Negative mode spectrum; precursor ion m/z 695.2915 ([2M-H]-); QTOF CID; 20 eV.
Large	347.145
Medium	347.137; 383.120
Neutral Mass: 348.1508
Formula: C18H24N2O3S
Rdbe: 8
